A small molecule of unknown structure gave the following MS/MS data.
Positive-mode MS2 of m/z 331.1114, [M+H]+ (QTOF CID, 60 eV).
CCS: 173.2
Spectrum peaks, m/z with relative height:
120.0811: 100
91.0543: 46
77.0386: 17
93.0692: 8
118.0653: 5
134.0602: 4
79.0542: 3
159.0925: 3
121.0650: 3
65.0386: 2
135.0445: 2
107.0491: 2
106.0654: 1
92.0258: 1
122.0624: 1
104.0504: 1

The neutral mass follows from [M+H]+ as 331.1114 - 1.0073 = 330.1041 Da.
Mass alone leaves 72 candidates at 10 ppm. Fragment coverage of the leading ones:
C17H18N2O3S +0.9 ppm, 100%
C10H18N8OS2 -1.1 ppm, 100%
C17H16ClFN4 -1.9 ppm, 100%
C12H13F3N6O2 -3.3 ppm, 100%
Coverage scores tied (C17H18N2O3S, C10H18N8OS2); formula set to C17H18N2O3S (+0.9 ppm, RDBE 10).
Can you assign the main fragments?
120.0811 C8H10N+, loss of C9H9NO3S
118.0653 C8H8N+, loss of C9H11NO3S
93.0692 C7H9+, loss of C10H10N2O3S
91.0543 C7H7+, loss of C10H12N2O3S
77.0386 C6H5+, loss of C11H14N2O3S; phenyl
Each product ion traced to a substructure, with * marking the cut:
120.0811 *CN(*)c1cccc(C)c1
118.0653 *CN(*)c1cccc(C)c1
93.0692 *c1cccc(C)c1
91.0543 *c1cccc(C)c1
Hence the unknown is O=S(=O)(c1ccccc1OC)N(CCC#N)c1cccc(C)c1, corresponding to C17H18N2O3S.
